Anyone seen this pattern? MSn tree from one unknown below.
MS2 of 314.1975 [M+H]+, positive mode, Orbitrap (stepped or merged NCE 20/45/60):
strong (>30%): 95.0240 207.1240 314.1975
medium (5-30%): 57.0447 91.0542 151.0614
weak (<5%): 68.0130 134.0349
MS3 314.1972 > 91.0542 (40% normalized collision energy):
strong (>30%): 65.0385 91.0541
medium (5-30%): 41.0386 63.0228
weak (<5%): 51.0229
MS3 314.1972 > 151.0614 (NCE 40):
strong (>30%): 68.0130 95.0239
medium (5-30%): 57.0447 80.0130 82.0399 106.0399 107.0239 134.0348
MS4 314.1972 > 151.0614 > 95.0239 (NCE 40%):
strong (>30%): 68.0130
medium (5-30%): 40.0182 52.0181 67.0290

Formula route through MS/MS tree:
C17H24N5O+ -(C10H17N5O)-> C7H7+
C17H24N5O+ -(C11H17N)-> C6H7N4O+ -(C2H4N2)-> C4H3N2O+
Formula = C17H23N5O
Smiles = CCCCN(C)c1ncc(C(=O)NCc2ccccc2)c(N)n1
Name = 4-AMINO-N-BENZYL-2-[BUTYL(METHYL)AMINO]PYRIMIDINE-5-CARBOXAMIDE
